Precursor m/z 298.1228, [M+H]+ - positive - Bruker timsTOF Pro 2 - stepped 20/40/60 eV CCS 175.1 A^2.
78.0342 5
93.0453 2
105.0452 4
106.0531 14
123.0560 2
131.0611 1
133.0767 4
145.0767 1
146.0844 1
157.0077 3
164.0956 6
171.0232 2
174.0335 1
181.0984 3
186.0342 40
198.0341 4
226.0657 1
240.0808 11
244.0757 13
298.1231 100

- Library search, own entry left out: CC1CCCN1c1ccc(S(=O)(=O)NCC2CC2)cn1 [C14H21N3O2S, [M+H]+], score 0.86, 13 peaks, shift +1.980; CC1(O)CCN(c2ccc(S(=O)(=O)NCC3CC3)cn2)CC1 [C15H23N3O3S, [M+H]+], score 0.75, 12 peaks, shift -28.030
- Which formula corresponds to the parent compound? C13H19N3O3S
- What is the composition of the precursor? C13H20N3O3S+
- What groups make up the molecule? alcohol, sulfonamide, pyridine
- Proposed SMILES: O=S(=O)(NCC1CC1)c1ccc(N2CC(CO)C2)nc1
